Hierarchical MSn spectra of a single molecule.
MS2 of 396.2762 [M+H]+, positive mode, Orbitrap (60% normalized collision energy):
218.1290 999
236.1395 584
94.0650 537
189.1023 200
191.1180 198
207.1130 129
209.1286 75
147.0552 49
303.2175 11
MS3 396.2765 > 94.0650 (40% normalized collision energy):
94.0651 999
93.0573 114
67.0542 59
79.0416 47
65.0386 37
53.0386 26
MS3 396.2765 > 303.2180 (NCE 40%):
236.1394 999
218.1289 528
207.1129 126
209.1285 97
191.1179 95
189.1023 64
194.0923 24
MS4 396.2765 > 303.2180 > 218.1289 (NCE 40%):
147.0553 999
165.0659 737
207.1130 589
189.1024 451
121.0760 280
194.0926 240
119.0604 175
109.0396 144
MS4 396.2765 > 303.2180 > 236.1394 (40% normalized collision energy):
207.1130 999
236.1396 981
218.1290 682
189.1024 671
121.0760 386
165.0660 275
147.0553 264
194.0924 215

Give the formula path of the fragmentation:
C23H34N5O+ -(C17H26N4O)-> C6H8N+
C23H34N5O+ -(C6H7N)-> C17H27N4O+ -(C5H11N)-> C12H16N3O+
What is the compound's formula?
C23H33N5O
Canonical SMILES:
CCCn1nc(C(=O)N2CCCCC2)c2c1CCC(NCCc1ccncc1)C2
